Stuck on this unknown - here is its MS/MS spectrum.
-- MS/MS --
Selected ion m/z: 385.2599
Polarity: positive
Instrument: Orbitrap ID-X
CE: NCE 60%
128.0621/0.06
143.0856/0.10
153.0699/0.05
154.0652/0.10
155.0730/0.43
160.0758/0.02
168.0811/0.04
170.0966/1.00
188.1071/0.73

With [M+H]+ as the ion type, we get M = 385.2599 - 1.0073 = 384.2526.
Filtering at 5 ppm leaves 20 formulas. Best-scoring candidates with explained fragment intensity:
C13H34FN8O2P 0.0 ppm, 41%
C22H32N4O2 +0.3 ppm, 100%
C19H36ClF3N2 +1.9 ppm, 29%
C17H33ClN8 +2.5 ppm, 29%
C15H29FN10O +4.3 ppm, 53%
The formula C22H32N4O2 best accounts for the observed fragments, at +0.3 ppm and RDBE 9.
The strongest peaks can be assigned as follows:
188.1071 C12H14NO+, loss of C10H19N3O
170.0966 C12H12N+, loss of C10H21N3O2
168.0811 C12H10N+, loss of C10H23N3O2
155.0730 C11H9N+, loss of C11H24N3O2
154.0652 C11H8N+, loss of C11H25N3O2
143.0856 C11H11+, loss of C11H22N4O2
128.0621 C10H8+, loss of C12H25N4O2
Fragmentation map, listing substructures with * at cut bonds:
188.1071 *C(=O)c1cc(C)ccc1N1CCCC1
All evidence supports C22H32N4O2 with the connectivity C1CC(NC(=O)c2cc(C)ccc2N2CCCC2)CCN1C1CCN(C)C1=O.
